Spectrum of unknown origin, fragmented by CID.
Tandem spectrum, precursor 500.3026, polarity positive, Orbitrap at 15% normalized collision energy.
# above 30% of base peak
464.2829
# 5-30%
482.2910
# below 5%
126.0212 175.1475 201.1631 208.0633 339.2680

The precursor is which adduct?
[M+H]+
Note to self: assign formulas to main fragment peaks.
482.2910 C26H44NO5S+, 464.2829 C26H42NO4S+, 339.2680 C24H35O+, 208.0633 C7H14NO4S+, 201.1631 C15H21+
Deduce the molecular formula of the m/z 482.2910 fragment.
C26H44NO5S+
Detected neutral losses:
H2O (water) to 482.2910, H4O2 (two waters) to 464.2829
Formula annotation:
C26H45NO6S
Compound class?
Steroids and steroid derivatives / Bile acids, alcohols and derivatives
From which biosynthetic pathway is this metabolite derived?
Terpenoids; Steroids; Cholane steroids
Propose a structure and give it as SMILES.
CC(CCC(=O)NCCS(=O)(=O)O)C1CCC2C3C(O)CC4CC(O)CCC4(C)C3CCC12C
